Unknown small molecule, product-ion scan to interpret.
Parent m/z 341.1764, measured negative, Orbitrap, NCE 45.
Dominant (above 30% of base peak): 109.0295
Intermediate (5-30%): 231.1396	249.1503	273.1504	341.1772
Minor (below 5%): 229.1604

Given [M-H]-, one obtains M = 341.1764 + 1.0073 = 342.1837 Da.
Only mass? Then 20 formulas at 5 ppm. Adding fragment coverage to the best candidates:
C21H26O4 +1.7 ppm, 100%
C16H27ClN4O2 +4.2 ppm, 100%
C15H27N4O3P +4.7 ppm, 100%
Tied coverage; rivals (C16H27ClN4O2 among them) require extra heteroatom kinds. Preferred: C21H26O4, +1.7 ppm, RDBE 9.
Explained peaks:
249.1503 C15H21O3-, loss of C6H4O
231.1396 C15H19O2-, loss of C6H6O2
109.0295 C6H5O2-, loss of C15H20O2
Here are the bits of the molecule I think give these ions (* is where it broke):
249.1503 *CCCCCCCCC(=O)c1c(O)cccc1O
231.1396 *C(=O)CCCCCCCCc1ccc(O)cc1
109.0295 *c1c(O)cccc1O
The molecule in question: Malabaricone B (C21H26O4), SMILES c1(O)cccc(O)c1C(=O)CCCCCCCCc1ccc(O)cc1.
Can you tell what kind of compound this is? Organic oxygen compounds > Organooxygen compounds
